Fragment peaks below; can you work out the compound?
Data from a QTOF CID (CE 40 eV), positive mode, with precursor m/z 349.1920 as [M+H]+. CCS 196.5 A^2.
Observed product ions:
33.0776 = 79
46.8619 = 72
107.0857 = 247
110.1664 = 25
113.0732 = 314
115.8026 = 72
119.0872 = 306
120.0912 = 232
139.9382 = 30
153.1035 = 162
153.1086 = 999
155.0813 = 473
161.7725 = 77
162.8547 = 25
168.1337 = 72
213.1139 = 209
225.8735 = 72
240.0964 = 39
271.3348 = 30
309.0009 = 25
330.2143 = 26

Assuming [M+H]+, what neutral mass results? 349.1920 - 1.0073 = 348.1847 Da.
Mass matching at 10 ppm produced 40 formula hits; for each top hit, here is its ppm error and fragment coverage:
C19H25FN2O3 -0.6 ppm, 73%
C16H26F2N2O4 -3.8 ppm, 73%
C11H24N8O5 -6.4 ppm, 73%
Tie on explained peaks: C19H25FN2O3 vs C11H24N8O5. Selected C19H25FN2O3 at -0.6 ppm, RDBE 8.
Taking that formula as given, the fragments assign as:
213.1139 C14H15NO+, loss of C5H11FNO2
155.0813 C7H11N2O2+, loss of C12H15FO
153.1086 C10H14F+, loss of C9H12N2O3
107.0857 C8H11+, loss of C11H15FN2O3
Candidate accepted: O=C1CC(N(C(=O)CC23CC4CC(CC(F)(C4)C2)C3)C2CC2)C(=O)N1, C19H25FN2O3.
